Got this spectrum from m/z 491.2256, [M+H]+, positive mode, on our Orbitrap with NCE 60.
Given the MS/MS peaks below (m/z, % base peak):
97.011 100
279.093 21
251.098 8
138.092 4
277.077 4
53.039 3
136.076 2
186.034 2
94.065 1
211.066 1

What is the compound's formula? C23H34N6O2S2. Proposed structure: CCCCN(CCNC(=O)C1CCCN(c2nnc(N3CCCC3=O)s2)C1)Cc1cccs1.
